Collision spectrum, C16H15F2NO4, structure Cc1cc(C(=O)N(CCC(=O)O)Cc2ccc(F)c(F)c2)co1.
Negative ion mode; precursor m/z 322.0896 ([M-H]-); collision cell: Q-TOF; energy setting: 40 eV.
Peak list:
#ProductMz, Abund, Ion
81.0354, 1.00, 
113.0215, 0.92, C6H3F2-
140.0315, 0.83, C7H4F2N-
163.0355, 0.25, 
168.0270, 0.67, C8H4F2NO-
170.0401, 0.07, 
193.0353, 0.10, 
250.0694, 0.62, C13H10F2NO2-
